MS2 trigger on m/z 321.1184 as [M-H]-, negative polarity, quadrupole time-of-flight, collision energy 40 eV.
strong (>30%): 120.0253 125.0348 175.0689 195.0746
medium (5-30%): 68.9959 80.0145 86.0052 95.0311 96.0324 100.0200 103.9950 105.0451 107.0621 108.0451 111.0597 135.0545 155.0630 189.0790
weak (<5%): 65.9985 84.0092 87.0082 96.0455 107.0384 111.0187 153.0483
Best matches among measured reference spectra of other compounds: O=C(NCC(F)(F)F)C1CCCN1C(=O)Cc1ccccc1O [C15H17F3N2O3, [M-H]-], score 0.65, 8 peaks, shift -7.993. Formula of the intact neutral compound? C12H17F3N4O3. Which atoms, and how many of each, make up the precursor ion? C12H16F3N4O3-. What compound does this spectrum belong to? 2-[(2R,6R)-2-methyl-6-(3-methyl-1,2,4-oxadiazol-5-yl)morpholin-4-yl]-N-(2,2,2-trifluoroethyl)acetamide. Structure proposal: N1(CC(=O)NCC(F)(F)F)CC(C)OC(c2nc(C)no2)C1.
